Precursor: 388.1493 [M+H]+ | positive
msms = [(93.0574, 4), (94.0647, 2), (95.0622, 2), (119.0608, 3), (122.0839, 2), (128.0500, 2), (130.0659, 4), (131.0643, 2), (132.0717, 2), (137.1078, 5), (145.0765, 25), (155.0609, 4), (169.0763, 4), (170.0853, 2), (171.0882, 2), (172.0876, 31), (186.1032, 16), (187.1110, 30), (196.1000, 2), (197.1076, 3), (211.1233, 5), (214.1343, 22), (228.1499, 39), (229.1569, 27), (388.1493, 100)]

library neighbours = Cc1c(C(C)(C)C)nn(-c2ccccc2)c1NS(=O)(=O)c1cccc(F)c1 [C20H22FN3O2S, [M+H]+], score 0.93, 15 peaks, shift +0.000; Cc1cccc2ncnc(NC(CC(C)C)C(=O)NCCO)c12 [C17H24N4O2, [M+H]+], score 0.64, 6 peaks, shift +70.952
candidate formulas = C13H22N7O5P (+0.1 ppm), C13H22FN9S2 (-0.9 ppm), C20H22FN3O2S (+0.9 ppm), C15H20F3N7S (-8.5 ppm), C14H29NO7S2 (+9.0 ppm); 110 CHNOPSFCl formulas within 10 ppm
formula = C20H22FN3O2S
fragments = 228.1499 C14H18N3+; 214.1343 C13H16N3+; 211.1233 C14H15N2+
smiles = c1(-n2nc(C(C)(C)C)c(C)c2NS(=O)(=O)c2ccc(F)cc2)ccccc1
instrument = Bruker timsTOF Pro 2
collision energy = 20/40/60 eV combined
ccs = 188.8
